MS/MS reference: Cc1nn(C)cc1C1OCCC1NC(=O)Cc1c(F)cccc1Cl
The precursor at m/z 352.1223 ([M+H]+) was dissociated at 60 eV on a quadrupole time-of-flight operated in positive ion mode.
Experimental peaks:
86.0606 52 C4H8NO+
97.0766 46 C5H9N2+
107.0296 61 C7H4F+
108.0376 45 C7H5F+
109.0765 111 C6H9N2+
123.0923 31
132.0687 29 C8H8N2+
135.0925 29
143.0063 999 C7H5ClF+
147.0926 29
148.0876 28
164.1189 30
CCS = 179.4
